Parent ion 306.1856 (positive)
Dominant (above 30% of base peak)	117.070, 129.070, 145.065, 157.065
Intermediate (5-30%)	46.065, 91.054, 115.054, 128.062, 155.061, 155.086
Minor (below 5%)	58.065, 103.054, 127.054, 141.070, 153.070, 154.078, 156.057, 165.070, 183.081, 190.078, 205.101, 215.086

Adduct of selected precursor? [M+H]+
What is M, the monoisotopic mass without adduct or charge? 305.1780
Top-ranked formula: C21H23NO
Which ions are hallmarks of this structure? 91.054 = benzyl/tropylium
Into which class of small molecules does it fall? Benzenoids > Naphthalenes
Compound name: Dapoxetine
Annotated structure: CN(C)C(CCOc1cccc2ccccc12)c1ccccc1
Which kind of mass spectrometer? Orbitrap ID-X
Collision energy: NCE 60%
